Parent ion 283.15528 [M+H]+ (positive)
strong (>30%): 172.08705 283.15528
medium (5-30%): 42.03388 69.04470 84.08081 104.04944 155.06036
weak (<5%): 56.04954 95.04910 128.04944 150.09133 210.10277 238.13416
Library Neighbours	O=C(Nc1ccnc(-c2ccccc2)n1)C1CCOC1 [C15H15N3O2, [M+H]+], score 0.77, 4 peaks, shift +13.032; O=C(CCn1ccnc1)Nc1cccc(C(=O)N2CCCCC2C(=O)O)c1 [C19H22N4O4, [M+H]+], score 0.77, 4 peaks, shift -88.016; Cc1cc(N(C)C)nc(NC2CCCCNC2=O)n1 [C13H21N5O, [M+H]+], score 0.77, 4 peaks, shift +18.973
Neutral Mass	282.1481
Candidate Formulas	C16H18N4O (-0.2 ppm), C12H23FO6 (+0.5 ppm), C8H20ClFN8 (-1.2 ppm), C13H19FN4O2 (-4.3 ppm), C15H22O5 (+4.5 ppm); 9 CHNOPSFCl formulas within 5 ppm
Formula	C16H18N4O
Rdbe	10
Smiles	O=C1NCCCCC1Nc1ccnc(-c2ccccc2)n1
Instrument	Orbitrap ID-X, MSn scans merged into one pseudo-MS2
Collision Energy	NCE 20/40/45/60 merged
